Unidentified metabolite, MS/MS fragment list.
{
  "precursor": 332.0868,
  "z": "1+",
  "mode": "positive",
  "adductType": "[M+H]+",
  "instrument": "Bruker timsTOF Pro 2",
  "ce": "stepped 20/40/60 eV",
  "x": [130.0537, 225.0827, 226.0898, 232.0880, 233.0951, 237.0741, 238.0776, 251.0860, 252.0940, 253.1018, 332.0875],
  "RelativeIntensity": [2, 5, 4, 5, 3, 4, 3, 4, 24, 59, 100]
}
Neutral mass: 331.0791
Composition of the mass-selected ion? C16H15FN3O2S+
Note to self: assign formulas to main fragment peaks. 253.1018 C15H12FN3+, 252.0940 C15H11FN3+, 238.0776 C14H9FN3+
Peak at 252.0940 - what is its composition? C15H11FN3+
Going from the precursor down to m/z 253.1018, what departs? CH3O2S
Best-fit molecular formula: C16H14FN3O2S
DBE: 11
Which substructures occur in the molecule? aniline nitrogen, benzene ring, pyrimidine, aryl fluoride
Which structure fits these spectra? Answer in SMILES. Cc1cc(Nc2ncnc3ccc(S(C)(=O)=O)cc23)ccc1F
